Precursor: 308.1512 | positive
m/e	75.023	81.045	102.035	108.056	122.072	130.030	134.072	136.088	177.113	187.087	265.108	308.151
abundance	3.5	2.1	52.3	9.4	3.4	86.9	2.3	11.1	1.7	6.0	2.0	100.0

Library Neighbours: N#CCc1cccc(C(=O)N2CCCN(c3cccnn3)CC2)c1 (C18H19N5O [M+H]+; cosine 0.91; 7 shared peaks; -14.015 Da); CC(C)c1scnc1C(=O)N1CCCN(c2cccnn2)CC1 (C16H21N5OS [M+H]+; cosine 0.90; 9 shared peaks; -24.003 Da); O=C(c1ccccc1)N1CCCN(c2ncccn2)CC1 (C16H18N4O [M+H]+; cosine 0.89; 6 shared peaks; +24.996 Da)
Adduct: [M+H]+
Formula: C17H17N5O
Name: 4-[4-(pyridazin-3-yl)-1,4-diazepane-1-carbonyl]benzonitrile
Smiles: N#Cc1ccc(C(=O)N2CCCN(c3cccnn3)CC2)cc1
Instrument: Bruker timsTOF Pro 2
Collision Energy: 20/40/60 eV combined
Ccs: 172.7
